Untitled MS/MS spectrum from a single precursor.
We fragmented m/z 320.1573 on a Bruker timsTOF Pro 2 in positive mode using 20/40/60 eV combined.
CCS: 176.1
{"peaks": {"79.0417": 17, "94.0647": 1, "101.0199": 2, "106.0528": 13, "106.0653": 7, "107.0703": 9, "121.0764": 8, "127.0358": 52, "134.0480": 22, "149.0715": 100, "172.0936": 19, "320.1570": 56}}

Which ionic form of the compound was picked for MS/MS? [M+H]+
Calculated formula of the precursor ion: C17H20F2N3O+
Assign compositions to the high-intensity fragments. 172.0936 C9H12F2N+, 149.0715 C8H9N2O+, 134.0480 C7H6N2O+, 127.0358 C7H5F2+, 79.0417 C5H5N+
Formula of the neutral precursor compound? C17H19F2N3O
Degree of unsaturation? 9
Annotation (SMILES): CCN(Cc1c(F)cccc1F)C(=O)NC(C)c1ccncc1
